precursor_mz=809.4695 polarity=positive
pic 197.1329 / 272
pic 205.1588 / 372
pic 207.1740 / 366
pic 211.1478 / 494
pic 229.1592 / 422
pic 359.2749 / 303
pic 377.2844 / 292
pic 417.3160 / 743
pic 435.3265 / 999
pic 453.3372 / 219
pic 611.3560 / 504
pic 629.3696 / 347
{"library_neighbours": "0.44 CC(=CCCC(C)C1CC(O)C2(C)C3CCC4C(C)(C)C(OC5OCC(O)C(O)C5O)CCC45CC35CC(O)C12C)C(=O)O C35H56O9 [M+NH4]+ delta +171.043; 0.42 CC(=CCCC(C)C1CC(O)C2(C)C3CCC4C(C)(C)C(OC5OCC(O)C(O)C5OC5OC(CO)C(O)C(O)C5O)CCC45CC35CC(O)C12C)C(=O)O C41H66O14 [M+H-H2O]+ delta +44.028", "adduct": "[M+H]+", "formula": "C43H68O14", "fragments": "611.3560 C36H51O8+; 435.3265 C30H43O2+; 229.1592 C16H21O+; 211.1478 C16H19+; 205.1588 C14H21O+", "np_class": "Terpenoids > Triterpenoids", "smiles": "CCC(C)C(=O)OC1C(O)C2(COC(C)=O)C(O)CC3(C)C(=CCC4C5(C)CCC(OC6OC(C(=O)O)C(O)C(O)C6O)C(C)(CO)C5CCC43C)C2CC1(C)C", "name": "Gymnemic acid II", "main_family": "Apocynaceae", "instrument": "Orbitrap ID-X", "collision_energy": "15% (normalized)"}
